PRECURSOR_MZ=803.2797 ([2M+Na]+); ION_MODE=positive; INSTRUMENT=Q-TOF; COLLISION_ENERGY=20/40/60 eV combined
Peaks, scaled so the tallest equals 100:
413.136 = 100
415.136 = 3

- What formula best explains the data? C19H23ClN4O3
